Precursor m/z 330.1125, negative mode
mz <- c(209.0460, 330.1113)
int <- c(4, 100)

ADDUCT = [M-H]-
NEUTRAL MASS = 331.1200
CANDIDATE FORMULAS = C16H18ClN5O (-0.6 ppm), C8H20Cl2FN9 (-1.5 ppm), C11H15F2N7O3 (-2.0 ppm); 30 CHNOPSFCl formulas within 5 ppm
FORMULA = C16H18ClN5O
SMILES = COc1ccc(CNc2nc(Cl)nc3c2ncn3C(C)C)cc1
INSTRUMENT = Orbitrap ID-X
COLLISION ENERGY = NCE 20%
